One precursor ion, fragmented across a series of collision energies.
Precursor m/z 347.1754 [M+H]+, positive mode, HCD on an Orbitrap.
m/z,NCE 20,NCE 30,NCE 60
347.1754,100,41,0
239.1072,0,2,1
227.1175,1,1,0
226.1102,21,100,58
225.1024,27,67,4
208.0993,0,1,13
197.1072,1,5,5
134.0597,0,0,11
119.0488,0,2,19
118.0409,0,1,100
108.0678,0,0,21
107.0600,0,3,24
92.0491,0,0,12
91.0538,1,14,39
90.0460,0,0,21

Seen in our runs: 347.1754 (C22H23N2O2+) tops the low-energy scan, 118.0409 (C8H6O+) tops the high-energy scan.
Question: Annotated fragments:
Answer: 226.1102 C14H14N2O+, 225.1024 C14H13N2O+, 208.0993 C14H12N2+, 134.0597 C8H8NO+, 119.0488 C8H7O+, 118.0409 C8H6O+, 108.0678 C6H8N2+, 107.0600 C6H7N2+
Question: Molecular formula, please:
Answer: C22H22N2O2
Question: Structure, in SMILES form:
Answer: Cc1ccc(OCc2ccc(C(=O)NCc3cccnc3)cc2)cc1C
Question: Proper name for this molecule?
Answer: 4-[(3,4-dimethylphenoxy)methyl]-N-(pyridin-3-ylmethyl)benzamide
